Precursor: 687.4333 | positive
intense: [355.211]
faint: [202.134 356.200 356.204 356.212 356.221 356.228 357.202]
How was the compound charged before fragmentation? [2M+Na]+
Top-ranked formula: C18H28N4O2
Product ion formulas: 355.211 C18H28N4NaO2+
Identify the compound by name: N-{2-cyclopropyl-1-[3-(3,5-dimethyl-1H-pyrazol-1-yl)piperidin-1-yl]-1-oxopropan-2-yl}acetamide
Structure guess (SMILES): CC(=O)NC(C)(C(=O)N1CCCC(n2nc(C)cc2C)C1)C1CC1
Which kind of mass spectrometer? Bruker timsTOF Pro 2
CE: 60 eV
CCS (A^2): 255.4
